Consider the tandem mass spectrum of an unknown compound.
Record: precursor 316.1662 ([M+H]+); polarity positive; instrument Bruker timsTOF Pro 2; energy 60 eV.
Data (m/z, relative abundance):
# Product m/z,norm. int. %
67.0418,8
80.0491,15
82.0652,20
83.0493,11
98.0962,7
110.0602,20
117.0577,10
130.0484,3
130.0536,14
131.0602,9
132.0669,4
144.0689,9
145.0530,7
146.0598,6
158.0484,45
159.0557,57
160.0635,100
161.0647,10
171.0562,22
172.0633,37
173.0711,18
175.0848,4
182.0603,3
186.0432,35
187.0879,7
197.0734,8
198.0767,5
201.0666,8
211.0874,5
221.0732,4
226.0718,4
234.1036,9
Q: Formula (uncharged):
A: C17H21N3O3
Q: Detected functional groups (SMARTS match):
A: amide, methoxy, secondary amine, benzene ring, pyridine, pyrrolidine
Q: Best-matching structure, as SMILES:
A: COCC1(C(=O)Nc2ccc(OC)c3ncccc23)CCNC1
